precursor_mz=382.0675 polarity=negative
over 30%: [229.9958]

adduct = [M-H]-
formula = C16H15F2N3O4S
rdbe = 10
class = Benzimidazoles / Sulfinylbenzimidazoles
smiles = COc1ccnc(C[S+]([O-])c2nc3ccc(OC(F)F)cc3[nH]2)c1OC
name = pantoprazole
instrument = Orbitrap ID-X
collision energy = NCE 20
